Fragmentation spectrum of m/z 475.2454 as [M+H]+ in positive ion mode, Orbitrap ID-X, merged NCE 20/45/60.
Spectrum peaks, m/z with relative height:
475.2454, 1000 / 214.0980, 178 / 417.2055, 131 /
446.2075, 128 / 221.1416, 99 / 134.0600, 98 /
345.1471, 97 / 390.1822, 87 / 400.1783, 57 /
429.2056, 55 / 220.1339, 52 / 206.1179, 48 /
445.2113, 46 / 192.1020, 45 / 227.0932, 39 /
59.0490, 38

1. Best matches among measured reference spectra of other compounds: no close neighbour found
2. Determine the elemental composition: C26H30N6O3
3. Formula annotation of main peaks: 446.2075 C24H26N6O3+, 417.2055 C23H25N6O2+, 214.0980 C12H12N3O+
4. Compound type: Phenylpiperidines
5. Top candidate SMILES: CCOc1cc(N2CCC(O)CC2)ccc1Nc1ncc2c(n1)N(C)c1ccccc1C(=O)N2C
6. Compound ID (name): XMD8-92
